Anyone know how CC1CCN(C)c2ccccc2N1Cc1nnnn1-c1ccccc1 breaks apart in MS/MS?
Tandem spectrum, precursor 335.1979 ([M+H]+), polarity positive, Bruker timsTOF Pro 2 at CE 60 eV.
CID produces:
> 30 %: 147.092
5–30 %: 106.065,131.061,132.068,133.076,146.084,159.092,161.107
CCS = 180.1
